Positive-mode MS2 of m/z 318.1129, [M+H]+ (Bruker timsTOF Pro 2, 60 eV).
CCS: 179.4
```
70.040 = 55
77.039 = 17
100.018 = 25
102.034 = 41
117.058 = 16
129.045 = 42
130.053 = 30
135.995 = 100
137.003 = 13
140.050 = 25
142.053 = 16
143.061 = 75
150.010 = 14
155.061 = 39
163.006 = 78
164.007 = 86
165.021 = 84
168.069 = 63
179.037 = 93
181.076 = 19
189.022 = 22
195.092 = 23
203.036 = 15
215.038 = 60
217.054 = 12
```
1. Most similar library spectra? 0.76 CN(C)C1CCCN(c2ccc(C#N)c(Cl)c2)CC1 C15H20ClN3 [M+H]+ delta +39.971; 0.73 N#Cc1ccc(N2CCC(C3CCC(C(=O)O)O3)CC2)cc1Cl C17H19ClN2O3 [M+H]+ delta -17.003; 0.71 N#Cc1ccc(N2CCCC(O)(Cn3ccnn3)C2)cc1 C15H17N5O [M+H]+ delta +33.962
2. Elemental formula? C15H16ClN5O
3. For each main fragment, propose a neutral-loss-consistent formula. 215.038 C12H8ClN2+; 179.037 C9H8ClN2+; 168.069 C11H8N2+; 165.021 C8H6ClN2+; 163.006 C8H4ClN2+; 143.061 C9H7N2+; 135.995 C7H3ClN+; 70.040 C2H4N3+
4. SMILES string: N#Cc1ccc(N2CCCC(O)(Cn3ccnn3)C2)cc1Cl
